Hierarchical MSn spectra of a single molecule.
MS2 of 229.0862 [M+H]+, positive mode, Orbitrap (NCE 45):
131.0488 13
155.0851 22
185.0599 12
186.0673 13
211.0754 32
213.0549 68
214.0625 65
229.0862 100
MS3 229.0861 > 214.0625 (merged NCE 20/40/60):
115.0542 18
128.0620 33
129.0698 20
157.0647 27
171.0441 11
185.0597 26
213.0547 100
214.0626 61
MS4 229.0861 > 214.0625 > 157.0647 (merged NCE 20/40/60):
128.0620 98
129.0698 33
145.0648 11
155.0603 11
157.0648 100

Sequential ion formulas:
C14H13O3+ -(CH3)-> C13H10O3+ -(C2HO2)-> C11H9O+
1. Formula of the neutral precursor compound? C14H12O3
2. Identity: Xanthyletin
3. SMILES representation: CC1(C)C=Cc2cc3ccc(=O)oc3cc2O1
